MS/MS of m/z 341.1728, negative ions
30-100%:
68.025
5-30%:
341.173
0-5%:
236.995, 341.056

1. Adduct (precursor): [M-H]-
2. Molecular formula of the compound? C17H22N6O2
3. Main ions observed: 68.025 C2H2N3-
4. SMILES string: NC(=O)C1CCCN(c2ccc(C(=O)NCCn3cncn3)cc2)C1
5. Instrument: Orbitrap ID-X
6. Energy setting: NCE 20%
